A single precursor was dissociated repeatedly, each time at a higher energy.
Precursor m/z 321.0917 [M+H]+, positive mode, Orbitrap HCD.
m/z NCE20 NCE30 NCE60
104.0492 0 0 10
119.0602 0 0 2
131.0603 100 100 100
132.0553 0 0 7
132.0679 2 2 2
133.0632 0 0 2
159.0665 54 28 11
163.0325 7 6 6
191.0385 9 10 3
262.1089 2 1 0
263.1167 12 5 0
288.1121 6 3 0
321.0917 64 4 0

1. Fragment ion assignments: 159.0665 C8H7N4+, 131.0603 C8H7N2+
2. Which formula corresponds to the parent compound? C16H12N6S
3. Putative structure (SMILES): c1ccc2[nH]c(CSc3n[nH]c4nc5ccccc5n34)nc2c1
4. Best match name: 3-[(1H-benzimidazol-2-ylmethyl)sulfanyl]-9H-[1,2,4]triazolo[4,3-a]benzimidazole
